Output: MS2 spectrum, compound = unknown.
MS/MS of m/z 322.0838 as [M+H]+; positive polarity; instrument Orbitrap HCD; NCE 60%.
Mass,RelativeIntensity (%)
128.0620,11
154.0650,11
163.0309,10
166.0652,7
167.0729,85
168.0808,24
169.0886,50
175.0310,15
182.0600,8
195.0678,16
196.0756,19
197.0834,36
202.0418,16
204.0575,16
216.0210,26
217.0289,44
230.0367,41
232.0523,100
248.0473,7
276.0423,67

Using [M+H]+, the arithmetic 322.0838 - 1.0073 gives 321.0765 Da for M.
Filtering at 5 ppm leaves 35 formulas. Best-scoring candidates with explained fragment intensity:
C15H16NO5P -0.3 ppm, 93%
C16H16ClNO4 -0.8 ppm, 100%
C10H17ClN5O3P +2.4 ppm, 96%
C9H13ClFN7O3 +4.0 ppm, 100%
Coverage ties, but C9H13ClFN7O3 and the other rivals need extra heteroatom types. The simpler C16H16ClNO4 is right (-0.8 ppm; RDBE 9).
Product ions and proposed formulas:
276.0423 C14H11ClNO3+, loss of ethanol (C2H6O)
232.0523 C13H11ClNO+, loss of C3H6O3
230.0367 C13H9ClNO+, loss of C3H8O3
216.0210 C12H7ClNO+, loss of C4H10O3
197.0834 C13H11NO+, loss of C3H6ClO3
169.0886 C12H11N+, loss of C4H6ClO4
167.0729 C12H9N+, loss of C4H8ClO4
Answer: C16H16ClNO4, CCOC(=O)c1cc(-c2cc(Cl)ccc2C(=O)O)n(C)c1C
